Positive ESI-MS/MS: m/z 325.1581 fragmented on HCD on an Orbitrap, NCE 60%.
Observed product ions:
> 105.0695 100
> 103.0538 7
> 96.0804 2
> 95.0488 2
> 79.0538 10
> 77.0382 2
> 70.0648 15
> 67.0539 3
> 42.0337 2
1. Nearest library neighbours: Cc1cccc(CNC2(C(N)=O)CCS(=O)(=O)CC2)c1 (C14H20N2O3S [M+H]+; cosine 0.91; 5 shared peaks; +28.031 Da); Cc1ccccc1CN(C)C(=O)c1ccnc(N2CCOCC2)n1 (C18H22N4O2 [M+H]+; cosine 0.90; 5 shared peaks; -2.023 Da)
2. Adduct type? [M+H]+
3. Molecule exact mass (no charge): 324.1508
4. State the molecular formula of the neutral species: C16H24N2O3S
5. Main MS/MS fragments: 105.0695 C8H9+; 103.0538 C8H7+; 79.0538 C6H7+; 70.0648 C4H8N+; 67.0539 C5H7+
6. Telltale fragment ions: 77.0382 = phenyl
7. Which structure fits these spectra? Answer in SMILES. O=S(=O)(CCc1ccccc1)NC1CN(C2CCOCC2)C1
